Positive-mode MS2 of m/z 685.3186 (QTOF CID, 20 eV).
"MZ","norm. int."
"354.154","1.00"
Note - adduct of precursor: [2M+Na]+
Anyone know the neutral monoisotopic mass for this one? 331.1644
Identify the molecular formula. C16H21N5O3
